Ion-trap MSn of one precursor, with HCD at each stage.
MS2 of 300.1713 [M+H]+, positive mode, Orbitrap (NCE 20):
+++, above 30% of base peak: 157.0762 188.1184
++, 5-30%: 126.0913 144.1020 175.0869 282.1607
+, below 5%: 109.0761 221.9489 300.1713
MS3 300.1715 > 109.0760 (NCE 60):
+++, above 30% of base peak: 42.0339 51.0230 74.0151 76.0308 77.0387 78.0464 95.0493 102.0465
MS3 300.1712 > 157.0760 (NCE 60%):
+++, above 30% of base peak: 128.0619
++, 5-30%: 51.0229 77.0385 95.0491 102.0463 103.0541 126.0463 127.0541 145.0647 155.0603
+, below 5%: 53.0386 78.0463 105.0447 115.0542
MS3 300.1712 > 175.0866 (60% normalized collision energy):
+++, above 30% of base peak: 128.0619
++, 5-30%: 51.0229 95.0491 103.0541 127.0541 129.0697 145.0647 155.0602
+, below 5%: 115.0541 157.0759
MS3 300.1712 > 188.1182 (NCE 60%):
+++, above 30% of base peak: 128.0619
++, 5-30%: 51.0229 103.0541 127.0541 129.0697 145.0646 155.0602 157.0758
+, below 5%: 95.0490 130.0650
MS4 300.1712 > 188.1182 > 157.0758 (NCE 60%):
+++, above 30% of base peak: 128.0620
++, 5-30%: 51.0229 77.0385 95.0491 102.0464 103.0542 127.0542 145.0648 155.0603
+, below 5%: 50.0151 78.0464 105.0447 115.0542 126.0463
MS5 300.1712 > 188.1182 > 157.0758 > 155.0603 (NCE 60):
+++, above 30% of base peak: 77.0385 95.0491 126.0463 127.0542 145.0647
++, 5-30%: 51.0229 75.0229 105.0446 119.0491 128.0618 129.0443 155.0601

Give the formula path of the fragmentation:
C17H22N3O2+ -(C7H13NO2)-> C10H9N2+
C17H22N3O2+ -(C6H8O2)-> C11H14N3+ -(CH5N)-> C10H9N2+ -(H2)-> C10H7N2+
Q: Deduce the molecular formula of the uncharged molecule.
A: C17H21N3O2
Q: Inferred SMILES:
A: CN(Cc1cc(-c2ccccc2)n[nH]1)C(=O)C1(O)CCCC1
